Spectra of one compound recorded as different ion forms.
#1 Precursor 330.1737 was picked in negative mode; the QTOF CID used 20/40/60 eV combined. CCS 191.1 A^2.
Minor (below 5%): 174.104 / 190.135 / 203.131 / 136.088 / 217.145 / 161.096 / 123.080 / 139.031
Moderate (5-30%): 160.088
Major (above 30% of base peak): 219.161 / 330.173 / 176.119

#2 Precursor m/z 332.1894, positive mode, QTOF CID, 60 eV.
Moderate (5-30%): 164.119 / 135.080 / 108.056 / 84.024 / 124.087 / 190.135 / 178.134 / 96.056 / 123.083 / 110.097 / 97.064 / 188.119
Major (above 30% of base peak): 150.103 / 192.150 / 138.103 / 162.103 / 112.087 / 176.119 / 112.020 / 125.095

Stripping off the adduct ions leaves 331.1810 from 330.1737 as [M-H]-, 331.1821 from 332.1894 as [M+H]+.
Question: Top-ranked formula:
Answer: C17H22FN5O
Question: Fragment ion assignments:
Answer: from the [M-H]- precursor, 219.161 C12H19N4-; 176.119 C10H14N3-; 174.104 C10H12N3-; 160.088 C9H10N3-
Question: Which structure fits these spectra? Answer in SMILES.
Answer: CC(C)c1n[nH]c(C2CN(C(=O)c3cc(F)c[nH]3)CC2C2CC2)n1
